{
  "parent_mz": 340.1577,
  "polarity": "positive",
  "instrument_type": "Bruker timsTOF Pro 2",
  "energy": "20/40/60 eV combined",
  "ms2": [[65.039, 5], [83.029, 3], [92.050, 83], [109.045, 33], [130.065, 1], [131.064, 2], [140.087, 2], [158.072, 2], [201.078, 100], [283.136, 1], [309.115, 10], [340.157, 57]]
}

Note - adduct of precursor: [M+H]+
Formula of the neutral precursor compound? C18H18FN5O
Identify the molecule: 1-[(4-fluorophenyl)methyl]-1-methyl-3-{1-[(pyridin-2-yl)methyl]-1H-pyrazol-4-yl}urea
Annotation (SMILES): C(=O)(Nc1cnn(Cc2ccccn2)c1)N(C)Cc1ccc(F)cc1
